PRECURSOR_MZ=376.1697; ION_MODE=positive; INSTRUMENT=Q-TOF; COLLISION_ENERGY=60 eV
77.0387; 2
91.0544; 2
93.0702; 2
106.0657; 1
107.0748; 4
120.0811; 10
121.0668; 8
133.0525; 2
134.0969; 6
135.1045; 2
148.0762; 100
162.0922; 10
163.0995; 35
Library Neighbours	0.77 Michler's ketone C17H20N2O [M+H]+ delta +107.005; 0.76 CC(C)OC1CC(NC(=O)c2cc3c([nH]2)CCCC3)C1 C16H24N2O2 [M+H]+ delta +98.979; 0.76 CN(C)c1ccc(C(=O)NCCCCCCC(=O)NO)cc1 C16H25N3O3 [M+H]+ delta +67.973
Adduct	[M+H]+
Candidate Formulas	C14H28F2NO6P (+0.5 ppm), C19H25N3O3S (+2.0 ppm), C13H26N7O2PS (+4.8 ppm), C13H25ClF3N5O2 (-6.6 ppm), C16H27ClFN5S (-9.5 ppm); 81 CHNOPSFCl formulas within 10 ppm
Formula	C19H25N3O3S
Precursor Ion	C19H26N3O3S+
Smiles	CCc1nc(S(=O)(=O)N2CCOc3c(C)cc(C)cc32)cn1CC1CC1
Name	4-{[1-(cyclopropylmethyl)-2-ethyl-1H-imidazol-4-yl]sulfonyl}-6,8-dimethyl-3,4-dihydro-2H-1,4-benzoxazine
